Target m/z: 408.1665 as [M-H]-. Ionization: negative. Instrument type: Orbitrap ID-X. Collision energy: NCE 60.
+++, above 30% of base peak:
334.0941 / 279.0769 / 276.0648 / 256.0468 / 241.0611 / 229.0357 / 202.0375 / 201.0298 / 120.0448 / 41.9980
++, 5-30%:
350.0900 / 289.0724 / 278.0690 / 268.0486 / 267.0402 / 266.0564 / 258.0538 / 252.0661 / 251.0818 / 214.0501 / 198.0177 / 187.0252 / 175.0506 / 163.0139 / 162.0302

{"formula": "C21H23N5O4", "smiles": "c1cccc(C(=O)Nc2cc(OCC)c(Nc3nc(=O)[nH]nc3C)cc2OCC)c1"}
